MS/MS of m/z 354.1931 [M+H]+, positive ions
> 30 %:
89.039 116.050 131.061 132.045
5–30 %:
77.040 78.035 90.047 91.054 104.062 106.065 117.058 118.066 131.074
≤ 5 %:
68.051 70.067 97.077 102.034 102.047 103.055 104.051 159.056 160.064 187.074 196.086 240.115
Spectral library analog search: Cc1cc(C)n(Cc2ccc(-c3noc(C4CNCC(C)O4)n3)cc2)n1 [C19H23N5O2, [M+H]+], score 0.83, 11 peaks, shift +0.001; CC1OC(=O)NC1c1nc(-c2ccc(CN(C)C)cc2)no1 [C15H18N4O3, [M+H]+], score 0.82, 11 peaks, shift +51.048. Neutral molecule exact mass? 353.1852. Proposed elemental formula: C19H23N5O2. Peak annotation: 196.086 C12H10N3+; 131.061 C8H7N2+; 91.054 C7H7+; 90.047 C7H6+; 89.039 C7H5+; 78.035 C5H4N+; 77.040 C6H5+; 70.067 C4H8N+. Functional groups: primary amine; benzene ring; pyrazole. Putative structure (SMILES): Cc1cc(C)n(Cc2ccc(-c3noc(C4OCCC4CN)n3)cc2)n1. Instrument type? Bruker timsTOF Pro 2. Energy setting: 60 eV. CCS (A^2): 196.3.
